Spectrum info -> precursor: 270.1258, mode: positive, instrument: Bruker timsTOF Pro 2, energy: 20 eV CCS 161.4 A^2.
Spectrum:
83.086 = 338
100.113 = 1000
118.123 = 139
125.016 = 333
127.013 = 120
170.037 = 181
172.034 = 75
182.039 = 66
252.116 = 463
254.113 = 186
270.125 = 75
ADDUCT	[M+H]+
NEUTRAL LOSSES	H2O (water) to 252.116
FORMULA	C14H20ClNO2
SMILES	C(NC(=O)Cc1ccccc1Cl)C(O)CC(C)C
